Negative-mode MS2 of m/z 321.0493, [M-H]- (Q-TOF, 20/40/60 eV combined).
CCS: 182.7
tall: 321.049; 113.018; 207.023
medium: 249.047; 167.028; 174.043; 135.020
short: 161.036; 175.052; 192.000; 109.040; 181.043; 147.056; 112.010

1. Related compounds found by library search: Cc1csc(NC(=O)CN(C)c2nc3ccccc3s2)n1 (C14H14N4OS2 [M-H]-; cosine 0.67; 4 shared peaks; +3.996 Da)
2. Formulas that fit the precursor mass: C10H21ClFO4PS (-1.5 ppm), C13H14N4O2S2 (+2.4 ppm), C14H15N2O3PS (+7.7 ppm); 101 CHNOPSFCl formulas within 10 ppm
3. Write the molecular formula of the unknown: C13H14N4O2S2
4. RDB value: 9
5. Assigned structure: Cc1cnc(NC(=O)C2CC2C(=O)Nc2ncc(C)s2)s1
